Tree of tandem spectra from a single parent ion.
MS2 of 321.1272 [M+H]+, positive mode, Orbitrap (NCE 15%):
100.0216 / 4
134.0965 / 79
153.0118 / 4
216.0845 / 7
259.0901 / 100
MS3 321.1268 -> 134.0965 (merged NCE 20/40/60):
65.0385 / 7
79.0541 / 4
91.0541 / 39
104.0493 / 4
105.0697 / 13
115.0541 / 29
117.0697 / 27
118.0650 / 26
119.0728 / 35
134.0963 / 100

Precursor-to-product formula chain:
C16H21N2O3S+ -(C7H9NO3S)-> C9H12N+
Question: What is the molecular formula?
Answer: C16H20N2O3S
Question: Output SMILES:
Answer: Cc1ccc(C(CNC(=O)Nc2cccs2)OCCO)cc1
